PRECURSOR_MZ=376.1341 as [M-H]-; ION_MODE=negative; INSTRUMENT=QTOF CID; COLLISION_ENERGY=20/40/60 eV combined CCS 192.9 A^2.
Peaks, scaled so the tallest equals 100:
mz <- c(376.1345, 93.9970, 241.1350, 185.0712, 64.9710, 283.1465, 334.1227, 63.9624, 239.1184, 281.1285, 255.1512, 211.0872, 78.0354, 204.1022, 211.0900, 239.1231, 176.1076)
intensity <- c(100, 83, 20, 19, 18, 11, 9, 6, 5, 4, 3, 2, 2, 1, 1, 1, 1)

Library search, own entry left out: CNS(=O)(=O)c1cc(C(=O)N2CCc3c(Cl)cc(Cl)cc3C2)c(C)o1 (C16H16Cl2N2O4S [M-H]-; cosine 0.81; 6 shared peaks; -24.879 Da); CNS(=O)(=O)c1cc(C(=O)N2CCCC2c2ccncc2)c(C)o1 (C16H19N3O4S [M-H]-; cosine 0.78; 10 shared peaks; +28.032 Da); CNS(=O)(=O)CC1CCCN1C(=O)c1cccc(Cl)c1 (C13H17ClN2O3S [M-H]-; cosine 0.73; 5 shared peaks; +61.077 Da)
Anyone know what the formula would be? C18H23N3O4S
Main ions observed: 283.1465 C17H19N2O2-, 241.1350 C15H17N2O-, 185.0712 C11H9N2O-, 93.9970 CH4NO2S-, 64.9710 HO2S-
Substructure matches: amide, sulfonamide, pyridine, furan
Connectivity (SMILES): CNS(=O)(=O)c1cc(C(=O)N2CCCCCC2c2ccncc2)c(C)o1
Compound: N,5-dimethyl-4-[2-(pyridin-4-yl)azepane-1-carbonyl]furan-2-sulfonamide
